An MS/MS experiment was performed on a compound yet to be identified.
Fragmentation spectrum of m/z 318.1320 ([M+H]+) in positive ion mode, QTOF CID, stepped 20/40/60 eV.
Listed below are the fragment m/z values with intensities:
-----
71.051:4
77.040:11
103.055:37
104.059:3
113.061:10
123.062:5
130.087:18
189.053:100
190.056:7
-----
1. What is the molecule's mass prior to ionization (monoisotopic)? 317.1239
2. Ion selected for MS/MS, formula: C15H19F3NO3+
3. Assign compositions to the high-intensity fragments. 189.053 C9H8F3O+; 130.087 C6H12NO2+; 113.061 C6H9O2+
4. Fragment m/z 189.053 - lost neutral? C6H11NO2
5. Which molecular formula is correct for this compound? C15H18F3NO3
6. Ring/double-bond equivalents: 6
7. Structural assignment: CC(NC(=O)CC1CCCO1)c1ccc(OC(F)(F)F)cc1
